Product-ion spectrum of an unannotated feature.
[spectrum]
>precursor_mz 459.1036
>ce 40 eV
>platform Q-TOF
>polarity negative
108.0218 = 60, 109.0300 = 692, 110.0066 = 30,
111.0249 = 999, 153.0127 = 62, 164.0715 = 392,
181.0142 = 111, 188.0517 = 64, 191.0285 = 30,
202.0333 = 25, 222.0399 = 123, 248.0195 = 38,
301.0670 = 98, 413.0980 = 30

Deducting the [M+HCOO]- adduct from the precursor gives 459.1036 - 44.9982 = 414.1054 Da.
Taking C21H19FN2O4S from the 235 candidates at 10 ppm (+1.1 ppm error, RDBE 13).
Key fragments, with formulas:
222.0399 C11H9FNOS-, loss of C11H11NO5
164.0715 C9H10NO2-, loss of C13H10FNO4S
153.0127 C6H5N2OS-, loss of C16H15FO5
111.0249 C6H4FO-, loss of C16H16N2O5S
109.0300 C6H5O2-, loss of C16H15FN2O4S
Structural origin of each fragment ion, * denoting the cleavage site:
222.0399 *Cc1csc(COc2ccc(F)cc2)n1
164.0715 *NCC1COc2ccccc2O1
111.0249 *Oc1ccc(F)cc1
109.0300 *Oc1ccccc1O*
Record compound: N-[(2,3-dihydro-1,4-benzodioxin-2-yl)methyl]-2-{2-[(4-fluorophenoxy)methyl]-1,3-thiazol-4-yl}acetamide [C21H19FN2O4S] c1cc(F)ccc1OCc1nc(CC(=O)NCC2COc3ccccc3O2)cs1
